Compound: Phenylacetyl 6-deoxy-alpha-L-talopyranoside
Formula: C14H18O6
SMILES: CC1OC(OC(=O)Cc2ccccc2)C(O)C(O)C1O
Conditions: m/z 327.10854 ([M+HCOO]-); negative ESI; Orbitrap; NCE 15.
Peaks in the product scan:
# >30%
44.99778 [CHO2-]
# 5-30%
135.04478 [C8H7O2-]; 91.05492 [C7H7-]
# <5%
327.10617
